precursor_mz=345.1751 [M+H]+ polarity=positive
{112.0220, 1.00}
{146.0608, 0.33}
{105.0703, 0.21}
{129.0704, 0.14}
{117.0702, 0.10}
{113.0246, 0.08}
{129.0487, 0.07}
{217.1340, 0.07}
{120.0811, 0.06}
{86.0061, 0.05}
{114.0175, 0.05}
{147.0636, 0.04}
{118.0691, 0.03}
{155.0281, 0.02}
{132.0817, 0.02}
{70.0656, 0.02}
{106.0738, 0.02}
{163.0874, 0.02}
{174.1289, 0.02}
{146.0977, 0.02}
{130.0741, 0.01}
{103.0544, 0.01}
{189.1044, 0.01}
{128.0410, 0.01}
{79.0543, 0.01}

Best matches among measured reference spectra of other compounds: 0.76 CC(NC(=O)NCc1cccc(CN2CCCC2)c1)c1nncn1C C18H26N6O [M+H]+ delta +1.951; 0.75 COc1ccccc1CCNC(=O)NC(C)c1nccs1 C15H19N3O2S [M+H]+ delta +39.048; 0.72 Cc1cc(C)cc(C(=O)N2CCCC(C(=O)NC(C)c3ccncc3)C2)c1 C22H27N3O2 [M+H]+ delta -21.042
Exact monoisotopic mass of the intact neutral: 344.1671
From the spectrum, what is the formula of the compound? C18H24N4OS
Annotate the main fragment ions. 217.1340 C13H17N2O+, 146.0608 C9H8NO+, 129.0704 C10H9+, 129.0487 C5H9N2S+, 120.0811 C8H10N+, 117.0702 C9H9+, 112.0220 C5H6NS+, 105.0703 C8H9+
Write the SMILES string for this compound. C1CCN(Cc2cccc(CNC(=O)NC(C)c3nccs3)c2)C1
Instrument: Bruker timsTOF Pro 2
Collision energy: 40 eV
Collision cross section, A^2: 173.8
